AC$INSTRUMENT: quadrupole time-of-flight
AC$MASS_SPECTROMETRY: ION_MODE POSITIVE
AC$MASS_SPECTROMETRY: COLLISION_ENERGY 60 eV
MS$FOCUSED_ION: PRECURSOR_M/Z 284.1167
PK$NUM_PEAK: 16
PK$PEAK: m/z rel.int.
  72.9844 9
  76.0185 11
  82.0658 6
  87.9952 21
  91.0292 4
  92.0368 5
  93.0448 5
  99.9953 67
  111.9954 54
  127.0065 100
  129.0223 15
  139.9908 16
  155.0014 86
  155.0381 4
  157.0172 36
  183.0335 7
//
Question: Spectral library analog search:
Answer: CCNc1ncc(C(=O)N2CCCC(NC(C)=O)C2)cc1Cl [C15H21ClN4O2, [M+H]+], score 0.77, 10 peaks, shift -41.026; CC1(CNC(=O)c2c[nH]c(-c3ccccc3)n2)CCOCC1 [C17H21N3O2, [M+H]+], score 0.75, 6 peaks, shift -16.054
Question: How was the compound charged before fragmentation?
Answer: [M+H]+
Question: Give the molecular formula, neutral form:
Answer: C13H18ClN3O2
Question: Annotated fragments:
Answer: 157.0172 C6H6ClN2O+, 155.0014 C6H4ClN2O+, 139.9908 C6H3ClNO+, 127.0065 C5H4ClN2+, 111.9954 C5H3ClN+
Question: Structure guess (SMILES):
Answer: CCNc1ncc(C(=O)N2CCCC(O)C2)cc1Cl
